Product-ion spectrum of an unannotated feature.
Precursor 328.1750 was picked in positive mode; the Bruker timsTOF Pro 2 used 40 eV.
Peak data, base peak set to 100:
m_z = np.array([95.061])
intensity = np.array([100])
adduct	[M+H]+
formula	C15H20F3N5
smiles	FC(F)(F)c1cn2c(n1)CCC(CN(C)Cc1cnn(C)c1)C2
